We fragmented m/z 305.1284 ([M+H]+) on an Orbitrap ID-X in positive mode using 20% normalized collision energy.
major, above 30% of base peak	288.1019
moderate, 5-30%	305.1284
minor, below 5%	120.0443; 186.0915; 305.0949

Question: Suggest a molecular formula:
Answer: C19H16N2O2
Question: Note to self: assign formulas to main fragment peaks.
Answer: 288.1019 C19H14NO2+; 120.0443 C7H6NO+
Question: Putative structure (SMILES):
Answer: COc1ccc(C=Nc2ccccc2C(N)=O)c2ccccc12
